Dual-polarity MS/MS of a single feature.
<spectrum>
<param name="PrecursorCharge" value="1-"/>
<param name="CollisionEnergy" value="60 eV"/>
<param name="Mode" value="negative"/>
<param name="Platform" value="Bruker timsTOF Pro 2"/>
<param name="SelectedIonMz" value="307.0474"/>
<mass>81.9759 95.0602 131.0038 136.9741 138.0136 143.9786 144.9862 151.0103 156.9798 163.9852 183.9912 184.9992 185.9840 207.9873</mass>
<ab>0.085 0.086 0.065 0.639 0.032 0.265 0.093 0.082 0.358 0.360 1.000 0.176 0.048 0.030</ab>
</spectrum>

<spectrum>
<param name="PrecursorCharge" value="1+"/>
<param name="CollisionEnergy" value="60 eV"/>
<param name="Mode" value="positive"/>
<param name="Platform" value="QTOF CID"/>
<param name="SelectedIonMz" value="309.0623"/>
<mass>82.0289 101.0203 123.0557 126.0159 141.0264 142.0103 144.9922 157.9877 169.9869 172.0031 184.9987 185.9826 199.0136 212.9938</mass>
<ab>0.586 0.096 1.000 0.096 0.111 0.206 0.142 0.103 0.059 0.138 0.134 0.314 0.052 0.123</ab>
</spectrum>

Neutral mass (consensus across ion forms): 308.0547 from 307.0474 as [M-H]-, 308.0550 from 309.0623 as [M+H]+
Deduce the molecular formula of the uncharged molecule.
C13H10F2N4OS
Annotated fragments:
from the [M+H]+ precursor, 212.9938 C8H3F2N2OS+; 184.9987 C7H3F2N2S+; 172.0031 C7H4F2NS+; 169.9869 C7H2F2NS+; 123.0557 C6H7N2O+
Can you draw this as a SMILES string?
c12cc(F)c(F)cc1sc(NC(=O)c1cnn(C)c1C)n2
